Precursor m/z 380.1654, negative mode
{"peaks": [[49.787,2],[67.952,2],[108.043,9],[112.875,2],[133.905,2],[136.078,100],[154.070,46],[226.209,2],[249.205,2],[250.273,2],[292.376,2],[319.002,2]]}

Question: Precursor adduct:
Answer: [M+HCOO]-
Question: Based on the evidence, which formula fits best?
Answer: C17H25N3O2S
Question: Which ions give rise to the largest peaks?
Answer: 154.070 C8H12NS-; 136.078 C8H10NO-
Question: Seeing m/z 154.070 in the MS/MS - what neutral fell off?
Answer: C10H14N2O4
Question: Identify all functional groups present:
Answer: lactam; urea; thiophene
Question: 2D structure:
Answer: Cc1cc(C(C)NC(=O)NC23CCCCC2NC(=O)C3)c(C)s1
Question: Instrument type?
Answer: Bruker timsTOF Pro 2
Question: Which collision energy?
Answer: 60 eV
Question: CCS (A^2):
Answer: 203.9
